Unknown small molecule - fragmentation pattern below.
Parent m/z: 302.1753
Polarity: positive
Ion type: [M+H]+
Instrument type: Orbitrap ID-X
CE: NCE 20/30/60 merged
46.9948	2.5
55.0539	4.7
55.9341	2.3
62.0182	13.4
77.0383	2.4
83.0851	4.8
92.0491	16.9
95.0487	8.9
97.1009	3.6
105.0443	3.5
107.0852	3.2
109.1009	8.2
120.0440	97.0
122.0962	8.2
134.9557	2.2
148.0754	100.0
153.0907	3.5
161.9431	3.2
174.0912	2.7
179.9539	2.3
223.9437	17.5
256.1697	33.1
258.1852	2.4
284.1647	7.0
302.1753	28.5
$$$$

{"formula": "C18H23NO3", "smiles": "CCN(C(=O)C12CCC(C)(C(=O)O1)C2(C)C)c1ccccc1"}
